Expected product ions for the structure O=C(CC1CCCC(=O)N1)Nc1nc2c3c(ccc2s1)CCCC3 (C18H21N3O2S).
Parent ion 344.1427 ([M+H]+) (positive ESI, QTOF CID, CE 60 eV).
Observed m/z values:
# tall
98.0605 [C5H8NO+]
# medium
70.0655 [C4H8N+]; 130.0678; 143.0732; 144.0806; 145.0887; 178.0685
# short
115.0543; 119.0729; 129.0702; 147.1048; 170.0970; 176.0538 [C10H10NS+]; 205.0787 [C11H13N2S+]
Ion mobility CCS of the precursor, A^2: 189.7
